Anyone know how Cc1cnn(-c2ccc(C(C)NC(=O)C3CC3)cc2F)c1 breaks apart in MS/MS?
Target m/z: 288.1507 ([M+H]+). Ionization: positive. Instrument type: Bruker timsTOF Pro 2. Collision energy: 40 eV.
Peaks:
```text
115.054 (5)
122.053 (2) [C8H7F+]
129.070 (3)
135.061 (5)
147.055 (3)
148.056 (14) [C9H7FN+]
156.081 (5)
160.069 (3)
161.064 (13) [C10H8FN+]
162.071 (9) [C10H9FN+]
163.069 (3)
168.069 (6)
176.087 (9) [C11H11FN+]
177.084 (2) [C10H10FN2+]
182.085 (4)
183.092 (7)
186.071 (3) [C12H9FN+]
187.067 (3) [C11H8FN2+]
188.075 (11) [C11H9FN2+]
203.098 (100) [C12H12FN2+]
```
CCS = 174.8
